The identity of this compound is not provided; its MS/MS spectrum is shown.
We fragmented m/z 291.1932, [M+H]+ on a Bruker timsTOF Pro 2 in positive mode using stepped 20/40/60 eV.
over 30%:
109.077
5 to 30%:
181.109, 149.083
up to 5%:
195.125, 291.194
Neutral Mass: 290.1855
Fragments: 195.125 C9H15N4O+, 181.109 C8H13N4O+, 149.083 C7H9N4+, 109.077 C6H9N2+
Formula: C14H22N6O
Smiles: COC1CC(c2nc(C)n[nH]2)N(Cc2cnn(C)c2C)C1
